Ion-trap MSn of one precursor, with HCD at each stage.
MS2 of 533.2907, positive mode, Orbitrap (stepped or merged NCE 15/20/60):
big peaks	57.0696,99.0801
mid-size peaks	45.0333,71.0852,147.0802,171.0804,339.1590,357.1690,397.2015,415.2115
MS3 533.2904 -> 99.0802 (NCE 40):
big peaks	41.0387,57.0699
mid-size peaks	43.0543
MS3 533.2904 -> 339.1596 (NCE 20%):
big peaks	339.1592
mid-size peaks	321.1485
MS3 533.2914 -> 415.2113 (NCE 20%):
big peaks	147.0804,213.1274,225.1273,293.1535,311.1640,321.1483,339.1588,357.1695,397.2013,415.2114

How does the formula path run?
C30H42FO7+ -(C24H31FO6)-> C6H11O+
C30H42FO7+ -(C9H19FO3)-> C21H23O4+
C30H42FO7+ -(C6H11FO)-> C24H31O6+
{"adduct": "[M+H]+", "formula": "C30H41FO7", "smiles": "CC(C)(C)CC(=O)OCC(=O)C12OC(C)(C)OC1CC1C3CCC4=CC(=O)C=CC4(C)C3(F)C(O)CC12C", "name": "Triamcinolone hexacetonide"}
